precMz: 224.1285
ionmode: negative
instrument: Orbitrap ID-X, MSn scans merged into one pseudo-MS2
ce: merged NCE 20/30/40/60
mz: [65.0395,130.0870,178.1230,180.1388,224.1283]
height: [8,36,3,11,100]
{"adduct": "[M-H]-", "formula": "C12H19NO3", "fragments": "180.1388 C11H18NO-, 130.0870 C6H12NO2-, 65.0395 C5H5-", "neutral_losses": "CO2 (carbon dioxide) to 180.1388", "smiles": "C(=O)(NC(C(=O)O)C(C)(C)C)C1CC=CC1"}
